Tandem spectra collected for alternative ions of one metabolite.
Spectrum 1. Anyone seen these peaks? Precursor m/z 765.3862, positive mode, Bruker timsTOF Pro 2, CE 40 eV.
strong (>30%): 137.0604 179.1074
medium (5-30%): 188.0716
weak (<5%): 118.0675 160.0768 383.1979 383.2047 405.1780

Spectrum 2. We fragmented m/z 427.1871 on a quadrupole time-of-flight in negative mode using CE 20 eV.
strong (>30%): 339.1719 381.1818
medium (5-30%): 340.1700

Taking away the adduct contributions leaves 382.1895 from 765.3862 as [2M+H]+, 382.1889 from 427.1871 as [M+HCOO]-.
formula	C22H26N2O4
fragments	from the [M+HCOO]- precursor, 381.1818 C22H25N2O4-; 339.1719 C20H23N2O3-
smiles	COc1cc(CNC(=O)C2Cc3ccccc3N2C(C)=O)ccc1OC(C)C
